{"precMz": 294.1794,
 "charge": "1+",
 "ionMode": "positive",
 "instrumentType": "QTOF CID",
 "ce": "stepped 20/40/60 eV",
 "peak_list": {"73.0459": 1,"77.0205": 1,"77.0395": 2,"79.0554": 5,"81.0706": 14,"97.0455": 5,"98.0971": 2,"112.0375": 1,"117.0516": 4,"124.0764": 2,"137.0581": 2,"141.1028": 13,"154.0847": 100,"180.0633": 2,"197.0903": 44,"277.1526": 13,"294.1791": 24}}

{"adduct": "[M+H]+", "formula": "C13H22F3N3O", "groups": "primary amine; urea; trifluoromethyl", "smiles": "CC1(CC(F)(F)F)CN(C(=O)NC2CCC(CN)C2)C1"}
